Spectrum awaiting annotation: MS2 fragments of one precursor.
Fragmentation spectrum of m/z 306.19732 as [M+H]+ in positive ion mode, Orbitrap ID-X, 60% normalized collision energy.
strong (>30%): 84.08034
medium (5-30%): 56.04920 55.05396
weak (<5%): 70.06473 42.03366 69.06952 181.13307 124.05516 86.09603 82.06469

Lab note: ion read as [M+H]+, so M = 306.19732 - 1.0073 = 305.1900 Da.
Elemental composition C17H24FN3O (-1.0 ppm, RDBE 7), picked from 8 formulas within 5 ppm.
Formulas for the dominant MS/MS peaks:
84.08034 C5H10N+, loss of C12H15FN2O
70.06473 C4H8N+, loss of C13H17FN2O; pyrrolinium (proline/pyrrolidine immonium)
56.04920 C3H6N+, loss of C14H19FN2O
55.05396 C4H7+, loss of C13H18FN3O
42.03366 C2H4N+, loss of C15H21FN2O
Bond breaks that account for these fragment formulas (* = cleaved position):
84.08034 *CN1CCCC1
70.06473 *N1CCCC1
55.05396 *CCCC*
These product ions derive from C(C1CCN(C(=O)Nc2cccc(F)c2C)C1)N1CCCC1, molecular formula C17H24FN3O.
